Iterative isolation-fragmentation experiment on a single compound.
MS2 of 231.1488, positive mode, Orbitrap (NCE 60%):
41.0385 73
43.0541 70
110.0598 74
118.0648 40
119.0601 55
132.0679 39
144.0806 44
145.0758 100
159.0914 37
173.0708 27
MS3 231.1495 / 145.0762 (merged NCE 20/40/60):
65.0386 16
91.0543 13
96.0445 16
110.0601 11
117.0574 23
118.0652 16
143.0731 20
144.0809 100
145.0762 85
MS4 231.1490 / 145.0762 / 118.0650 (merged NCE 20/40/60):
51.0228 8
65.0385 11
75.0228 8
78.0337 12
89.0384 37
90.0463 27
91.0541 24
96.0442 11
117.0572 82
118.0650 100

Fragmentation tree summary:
C14H19N2O+, minus C5H10O gives C9H9N2+, minus CHN gives C8H8N+
How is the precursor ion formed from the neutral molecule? [M+H]+
Elemental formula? C14H18N2O
Molecule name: ibudilast
Canonical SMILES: CC(C)C(=O)c1c(C(C)C)nn2ccccc12
